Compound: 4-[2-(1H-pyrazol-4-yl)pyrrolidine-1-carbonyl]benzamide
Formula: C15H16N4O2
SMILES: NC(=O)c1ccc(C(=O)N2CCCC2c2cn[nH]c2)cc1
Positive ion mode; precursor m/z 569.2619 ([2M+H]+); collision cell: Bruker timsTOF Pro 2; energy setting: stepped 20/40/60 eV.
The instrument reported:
Big peaks (> 30 %): 148.0399 [C8H6NO2+], 217.0979 [C12H13N2O2+], 285.1355 [C15H17N4O2+]. Mid-size peaks (5–30 %): 268.1087 [C15H14N3O2+]. Small peaks (≤ 5 %): 121.0774 [C7H9N2+].
Collision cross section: 230.1
